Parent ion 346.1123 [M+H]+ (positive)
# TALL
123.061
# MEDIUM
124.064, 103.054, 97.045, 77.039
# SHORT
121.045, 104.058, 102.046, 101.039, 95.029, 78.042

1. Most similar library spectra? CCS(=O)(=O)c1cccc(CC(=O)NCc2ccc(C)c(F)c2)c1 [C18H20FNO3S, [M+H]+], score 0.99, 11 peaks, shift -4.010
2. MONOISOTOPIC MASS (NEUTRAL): 345.1044
3. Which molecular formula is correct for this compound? C18H17ClFN3O
4. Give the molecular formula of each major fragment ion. 123.061 C8H8F+, 103.054 C8H7+, 77.039 C6H5+
5. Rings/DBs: 11
6. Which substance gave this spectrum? {1-[5-(4-chlorophenyl)-1,2,4-oxadiazol-3-yl]ethyl}[(4-fluoro-3-methylphenyl)methyl]amine
7. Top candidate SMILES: Cc1cc(CNC(C)c2noc(-c3ccc(Cl)cc3)n2)ccc1F
8. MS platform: Bruker timsTOF Pro 2
9. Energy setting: 60 eV
10. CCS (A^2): 188.2
